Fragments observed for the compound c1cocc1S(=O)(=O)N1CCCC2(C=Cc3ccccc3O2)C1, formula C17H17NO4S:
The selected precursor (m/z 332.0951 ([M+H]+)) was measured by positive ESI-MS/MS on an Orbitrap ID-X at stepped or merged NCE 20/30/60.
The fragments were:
s (above 30% of base peak) at m/z 200.1068 / 185.0961 / 201.1146 / 157.0645 / 208.0768 / 332.0949 / 172.0754 / 131.0487.
